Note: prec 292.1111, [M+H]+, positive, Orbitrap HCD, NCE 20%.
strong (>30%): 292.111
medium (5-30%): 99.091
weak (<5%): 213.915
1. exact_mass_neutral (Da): 291.1041
2. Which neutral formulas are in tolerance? C14H17N3O2S (-1.1 ppm), C6H19ClFN7OS (-2.1 ppm), C8H20Cl2FN5O (+3.2 ppm); 19 CHNOPSFCl formulas within 5 ppm
3. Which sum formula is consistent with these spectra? C14H17N3O2S
4. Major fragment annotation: 99.091 C5H11N2+
5. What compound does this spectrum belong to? Fasudil
6. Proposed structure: C1CNCCN(S(=O)(=O)c2cccc3cnccc23)C1
